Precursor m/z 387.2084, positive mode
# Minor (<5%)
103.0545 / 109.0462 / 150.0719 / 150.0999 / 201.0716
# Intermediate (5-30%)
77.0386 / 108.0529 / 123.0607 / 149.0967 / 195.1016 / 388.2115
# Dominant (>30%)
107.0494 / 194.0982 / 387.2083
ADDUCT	[M+H]+
FORMULA	C22H27FN2O3
FRAGMENTS	194.0982 C11H13FNO+; 107.0494 C7H7O+; 77.0386 C6H5+
SMILES	CC(C)Oc1ccc(CNC(=O)C(c2ccccc2F)N2CCOCC2)cc1
INSTRUMENT	Bruker timsTOF Pro 2
COLLISION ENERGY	stepped 20/40/60 eV
CCS	199.2
